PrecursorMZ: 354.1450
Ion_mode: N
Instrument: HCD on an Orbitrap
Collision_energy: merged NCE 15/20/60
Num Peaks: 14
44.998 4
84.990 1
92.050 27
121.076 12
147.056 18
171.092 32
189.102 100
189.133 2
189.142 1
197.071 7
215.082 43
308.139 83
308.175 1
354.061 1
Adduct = [M+HCOO]-
Formula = C18H19N3O2
Fragments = 308.139 C18H18N3O2-, 215.082 C12H11N2O2-, 189.102 C11H13N2O-, 171.092 C11H11N2-, 92.050 C6H6N-
Groups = amide; urea; benzene ring
Smiles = Cc1c(NC(=O)Nc2ccccc2)cccc1NC(=O)C1CC1
